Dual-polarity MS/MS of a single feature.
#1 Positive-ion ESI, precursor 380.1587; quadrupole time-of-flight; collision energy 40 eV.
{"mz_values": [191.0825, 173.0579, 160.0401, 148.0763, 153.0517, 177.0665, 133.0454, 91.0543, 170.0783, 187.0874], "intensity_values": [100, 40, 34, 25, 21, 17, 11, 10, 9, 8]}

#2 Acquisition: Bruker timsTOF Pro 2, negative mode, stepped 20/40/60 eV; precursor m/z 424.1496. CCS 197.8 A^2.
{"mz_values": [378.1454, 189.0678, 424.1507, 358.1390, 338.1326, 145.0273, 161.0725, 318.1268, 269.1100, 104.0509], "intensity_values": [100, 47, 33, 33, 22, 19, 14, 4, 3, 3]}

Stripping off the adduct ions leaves 379.1514 from 380.1587 as [M+H]+, 379.1514 from 424.1496 as [M+HCOO]-.
1. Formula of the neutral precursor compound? C19H20F3N3O2
2. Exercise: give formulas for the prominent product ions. from the [M+HCOO]- precursor, 378.1454 C19H19F3N3O2-; 161.0725 C9H9N2O-; 145.0273 C7H4F3-; 104.0509 C7H6N-
3. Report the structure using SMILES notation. CNC(=O)c1cccc(CNC(=O)NC(C)c2ccc(C(F)(F)F)cc2)c1
